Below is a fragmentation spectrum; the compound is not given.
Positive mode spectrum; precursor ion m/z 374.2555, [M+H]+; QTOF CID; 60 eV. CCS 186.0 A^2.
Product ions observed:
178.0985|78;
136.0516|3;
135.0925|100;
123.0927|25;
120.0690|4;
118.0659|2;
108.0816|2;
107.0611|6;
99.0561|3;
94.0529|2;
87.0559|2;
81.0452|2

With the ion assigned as [M+H]+, the free molecule has mass 374.2555 - 1.0073 = 373.2482.
Even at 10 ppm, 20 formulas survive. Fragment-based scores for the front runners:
C20H31N5O2 +1.2 ppm, 100%
C17H32FN5O3 -1.9 ppm, 64%
C18H36N3O3P -3.2 ppm, 64%
C17H35N5O2S -7.8 ppm, 64%
Highest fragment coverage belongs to C20H31N5O2, which deviates by +1.2 ppm and has RDBE 8.
My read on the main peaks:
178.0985 C9H12N3O+, loss of C11H20N2O
135.0925 C8H11N2+, loss of C12H21N3O2
123.0927 C7H11N2+, loss of C13H21N3O2
120.0690 C7H8N2+, loss of C13H24N3O2
107.0611 C6H7N2+, loss of C14H25N3O2
Putative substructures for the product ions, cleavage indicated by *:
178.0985 *C(=O)NCc1cnc2n1CCCC2
135.0925 *Cc1cnc2n1CCCC2
123.0927 *c1cnc2n1CCCC2
120.0690 *c1cnc2n1CCCC2
The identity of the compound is CC(=O)N1CCN(C(=O)NCc2cnc3n2CCCC3)CC12CCCCC2, formula C20H31N5O2.
